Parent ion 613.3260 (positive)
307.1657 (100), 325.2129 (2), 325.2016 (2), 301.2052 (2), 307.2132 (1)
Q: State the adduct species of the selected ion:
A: [2M+H]+
Q: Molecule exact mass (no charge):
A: 306.1580
Q: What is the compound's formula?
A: C16H22N2O4
Q: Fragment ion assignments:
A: 307.1657 C16H23N2O4+
Q: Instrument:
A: Bruker timsTOF Pro 2
Q: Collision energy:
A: 20 eV
Q: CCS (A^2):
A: 241.1
